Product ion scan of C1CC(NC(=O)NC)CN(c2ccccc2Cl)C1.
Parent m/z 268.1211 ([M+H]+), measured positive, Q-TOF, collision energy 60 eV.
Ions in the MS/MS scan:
75.023 | 17; 77.039 | 17; 84.081 | 12; 111.000 | 100; 117.060 | 24; 118.066 | 24
130.066 | 40; 138.011 | 69; 140.027 | 16; 143.074 | 11; 144.081 | 16; 152.027 | 23
158.097 | 11
